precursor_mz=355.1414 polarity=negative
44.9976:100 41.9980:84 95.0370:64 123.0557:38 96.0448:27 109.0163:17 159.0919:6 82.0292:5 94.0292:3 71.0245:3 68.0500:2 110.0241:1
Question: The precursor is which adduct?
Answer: [M+HCOO]-
Question: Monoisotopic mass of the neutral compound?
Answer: 310.1430
Question: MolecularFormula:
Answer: C17H18N4O2
Question: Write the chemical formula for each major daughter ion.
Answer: 94.0292 C5H4NO-, 82.0292 C4H4NO-, 41.9980 CNO-
Question: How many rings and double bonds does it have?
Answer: 11
Question: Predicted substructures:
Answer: amide; benzene ring; indole
Question: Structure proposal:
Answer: c1(=O)ccc(C)nn1CC(=O)NCCc1c[nH]c2ccccc12
Question: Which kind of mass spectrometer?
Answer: Orbitrap ID-X
Question: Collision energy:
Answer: 60% (normalized)
